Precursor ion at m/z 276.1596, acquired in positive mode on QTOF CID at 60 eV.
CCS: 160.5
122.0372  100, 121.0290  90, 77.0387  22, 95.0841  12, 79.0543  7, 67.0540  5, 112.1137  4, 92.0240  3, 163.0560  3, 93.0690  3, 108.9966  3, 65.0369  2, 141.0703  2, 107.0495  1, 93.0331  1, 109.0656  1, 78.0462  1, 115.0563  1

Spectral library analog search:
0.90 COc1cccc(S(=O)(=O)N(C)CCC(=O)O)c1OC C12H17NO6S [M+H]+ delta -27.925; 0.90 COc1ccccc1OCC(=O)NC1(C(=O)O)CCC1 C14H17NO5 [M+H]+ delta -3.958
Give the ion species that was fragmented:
[M+H-H2O]+
State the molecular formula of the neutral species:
C16H23NO4
Please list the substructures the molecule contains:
amide; alcohol; methoxy; benzene ring
Assigned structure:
COc1ccccc1OCC(=O)NC1CCCC1(C)CO
